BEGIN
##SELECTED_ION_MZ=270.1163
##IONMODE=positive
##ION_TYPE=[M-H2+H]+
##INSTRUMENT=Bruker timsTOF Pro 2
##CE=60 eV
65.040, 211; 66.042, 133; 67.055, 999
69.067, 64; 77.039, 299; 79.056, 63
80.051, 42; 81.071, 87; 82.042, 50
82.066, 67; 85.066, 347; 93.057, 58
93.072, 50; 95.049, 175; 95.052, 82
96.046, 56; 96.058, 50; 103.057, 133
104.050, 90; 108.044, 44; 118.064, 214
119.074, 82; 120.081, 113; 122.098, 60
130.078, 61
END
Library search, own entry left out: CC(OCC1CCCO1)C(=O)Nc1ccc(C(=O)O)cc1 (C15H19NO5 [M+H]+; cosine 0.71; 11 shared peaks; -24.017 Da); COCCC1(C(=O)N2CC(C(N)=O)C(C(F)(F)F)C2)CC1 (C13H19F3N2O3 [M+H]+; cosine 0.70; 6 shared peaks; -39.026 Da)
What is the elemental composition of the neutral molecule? C13H21NO3S
What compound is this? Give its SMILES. CC1(C)CCC(CNS(=O)(=O)c2ccco2)CC1
Which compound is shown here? N-[(4,4-dimethylcyclohexyl)methyl]furan-2-sulfonamide
